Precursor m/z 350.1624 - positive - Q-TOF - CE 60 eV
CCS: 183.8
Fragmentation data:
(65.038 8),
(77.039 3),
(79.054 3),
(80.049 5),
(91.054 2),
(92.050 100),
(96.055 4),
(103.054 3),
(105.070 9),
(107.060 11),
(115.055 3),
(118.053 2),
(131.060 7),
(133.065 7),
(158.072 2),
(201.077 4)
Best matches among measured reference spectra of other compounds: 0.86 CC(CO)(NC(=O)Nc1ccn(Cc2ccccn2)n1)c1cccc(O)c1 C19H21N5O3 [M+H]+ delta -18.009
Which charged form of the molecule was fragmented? [M+H]+
Best-fit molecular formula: C19H19N5O2
Degree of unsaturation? 13
Can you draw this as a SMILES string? O=C(Nc1ccnn1Cc1ccccn1)NC1c2ccccc2CC1O
